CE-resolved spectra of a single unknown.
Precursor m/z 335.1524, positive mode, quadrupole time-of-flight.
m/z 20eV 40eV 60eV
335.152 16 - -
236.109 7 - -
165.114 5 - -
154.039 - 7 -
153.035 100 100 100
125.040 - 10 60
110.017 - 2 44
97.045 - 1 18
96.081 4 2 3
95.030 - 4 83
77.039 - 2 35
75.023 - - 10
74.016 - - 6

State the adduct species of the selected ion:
[M+H]+
Molecular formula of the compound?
C16H19FN4O3
What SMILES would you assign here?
COc1ccc(C(=O)N2CCCC(O)(Cn3ccnn3)C2)cc1F
